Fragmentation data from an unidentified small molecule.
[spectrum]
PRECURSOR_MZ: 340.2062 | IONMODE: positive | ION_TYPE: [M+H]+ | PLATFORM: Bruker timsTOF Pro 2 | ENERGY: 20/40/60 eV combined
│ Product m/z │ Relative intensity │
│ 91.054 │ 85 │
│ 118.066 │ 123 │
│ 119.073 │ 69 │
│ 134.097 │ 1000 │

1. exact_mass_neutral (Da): 339.1980
2. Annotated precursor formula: C17H30N3O2S+
3. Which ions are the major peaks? 134.097 C9H12N+, 118.066 C8H8N+, 91.054 C7H7+
4. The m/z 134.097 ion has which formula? C9H12N+
5. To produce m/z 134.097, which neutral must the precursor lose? C8H18N2O2S
6. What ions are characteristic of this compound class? 91.054 = benzyl/tropylium
7. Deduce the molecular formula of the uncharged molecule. C17H29N3O2S
8. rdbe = 5
9. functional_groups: tertiary amine, aniline nitrogen, sulfonamide, benzene ring, piperidine
10. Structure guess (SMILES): CN(C)c1ccccc1CN1CCCCC1CCNS(C)(=O)=O
